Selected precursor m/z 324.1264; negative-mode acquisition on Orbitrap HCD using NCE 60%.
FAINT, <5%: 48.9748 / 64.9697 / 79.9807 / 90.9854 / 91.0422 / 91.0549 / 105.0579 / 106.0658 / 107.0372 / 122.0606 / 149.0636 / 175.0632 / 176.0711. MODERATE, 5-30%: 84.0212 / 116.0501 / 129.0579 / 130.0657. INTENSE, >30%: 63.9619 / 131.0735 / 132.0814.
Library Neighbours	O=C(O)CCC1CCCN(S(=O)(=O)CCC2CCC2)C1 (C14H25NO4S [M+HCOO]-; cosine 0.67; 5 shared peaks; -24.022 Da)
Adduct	[M-H]-
Candidate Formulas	C17H16FN5O (-0.7 ppm), C17H24FNS2 (+0.8 ppm), C16H23NO4S (-3.4 ppm), C14H22F3NO2S (+4.1 ppm); 20 CHNOPSFCl formulas within 5 ppm
Formula	C16H23NO4S
Groups	carboxylic acid; aniline nitrogen; sulfonamide; benzene ring
Smiles	CC(C)(C)CCS(=O)(=O)Nc1ccc(C2CC2C(=O)O)cc1
